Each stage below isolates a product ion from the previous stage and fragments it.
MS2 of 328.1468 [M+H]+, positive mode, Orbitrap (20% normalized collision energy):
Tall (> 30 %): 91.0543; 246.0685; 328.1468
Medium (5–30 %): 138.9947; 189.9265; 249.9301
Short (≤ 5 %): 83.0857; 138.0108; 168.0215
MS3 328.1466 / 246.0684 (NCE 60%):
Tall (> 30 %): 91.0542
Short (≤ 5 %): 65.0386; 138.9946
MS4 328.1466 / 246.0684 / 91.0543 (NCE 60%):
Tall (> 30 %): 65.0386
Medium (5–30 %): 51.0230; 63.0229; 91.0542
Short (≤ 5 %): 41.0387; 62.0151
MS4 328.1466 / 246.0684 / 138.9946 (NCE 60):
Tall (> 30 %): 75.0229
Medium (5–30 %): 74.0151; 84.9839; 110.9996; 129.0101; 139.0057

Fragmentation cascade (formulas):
C20H23ClNO+, minus C6H10 gives C14H13ClNO+, minus C7H6ClNO gives C7H7+
C20H23ClNO+, minus C6H10 gives C14H13ClNO+, minus C7H9N gives C7H4ClO+
Which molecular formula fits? C20H22ClNO
Structure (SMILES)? O=C(c1ccc(Cl)cc1)N(Cc1ccccc1)C1CCCCC1
Compound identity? FPS-ZM1
